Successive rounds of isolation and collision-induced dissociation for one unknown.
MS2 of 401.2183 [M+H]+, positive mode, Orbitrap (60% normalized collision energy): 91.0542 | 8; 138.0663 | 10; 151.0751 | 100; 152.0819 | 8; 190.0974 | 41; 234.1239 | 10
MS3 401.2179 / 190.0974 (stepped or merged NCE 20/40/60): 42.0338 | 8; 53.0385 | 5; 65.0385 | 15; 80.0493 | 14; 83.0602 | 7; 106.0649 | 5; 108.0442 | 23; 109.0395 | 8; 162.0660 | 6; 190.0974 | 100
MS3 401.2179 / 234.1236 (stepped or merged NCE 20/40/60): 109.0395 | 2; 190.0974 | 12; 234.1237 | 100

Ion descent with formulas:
C21H29N4O4+, minus C11H17NO3 gives C10H12N3O+
C21H29N4O4+, minus C9H13NO2 gives C12H16N3O2+
Question: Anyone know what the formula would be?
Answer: C21H28N4O4
Question: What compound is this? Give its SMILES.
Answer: COc1cc(CNC(=O)CC2CCN(c3ccnc(OC)n3)CC2)cc(OC)c1
Question: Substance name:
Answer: N-[(3,5-DIMETHOXYPHENYL)METHYL]-2-[1-(2-METHOXYPYRIMIDIN-4-YL)PIPERIDIN-4-YL]ACETAMIDE
